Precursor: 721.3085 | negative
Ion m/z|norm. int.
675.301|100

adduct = [M+HCOO]-
formula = C35H39F3N8O3
precursor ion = C36H40F3N8O5-
rdbe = 19
class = Benzene and substituted derivatives / Anilides
smiles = CCc1cccc(CC)c1NC(=O)c1nn(C)c2c1CCc1cnc(Nc3ccc(C(=O)NC4CCN(C)CC4)cc3OC(F)(F)F)nc1-2
name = NMS-P715
instrument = Orbitrap ID-X
collision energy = NCE 20
